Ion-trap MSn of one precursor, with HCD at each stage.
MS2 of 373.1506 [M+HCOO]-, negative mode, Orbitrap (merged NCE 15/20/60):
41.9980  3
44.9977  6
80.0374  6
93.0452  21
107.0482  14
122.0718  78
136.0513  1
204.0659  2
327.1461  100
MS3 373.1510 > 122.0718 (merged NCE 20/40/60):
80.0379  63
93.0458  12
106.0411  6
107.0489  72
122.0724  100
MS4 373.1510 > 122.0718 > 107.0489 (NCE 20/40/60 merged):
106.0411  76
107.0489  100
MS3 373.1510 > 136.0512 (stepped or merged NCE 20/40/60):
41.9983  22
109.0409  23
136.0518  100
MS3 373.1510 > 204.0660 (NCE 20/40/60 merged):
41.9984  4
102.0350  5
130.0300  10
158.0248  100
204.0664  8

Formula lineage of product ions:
C18H21N4O5- -(C12H13NO5)-> C6H8N3- -(CH3)-> C5H5N3-
C18H21N4O5- -(C12H15NO4)-> C6H6N3O-
C18H21N4O5- -(C7H11N3O2)-> C11H10NO3-
formula: C17H20N4O3
name: ETHYL 2-[4-({1H,4H,5H,6H,7H-IMIDAZO[4,5-C]PYRIDINE-5-CARBONYL}AMINO)PHENYL]ACETATE
smiles: CCOC(=O)Cc1ccc(NC(=O)N2CCc3nc[nH]c3C2)cc1
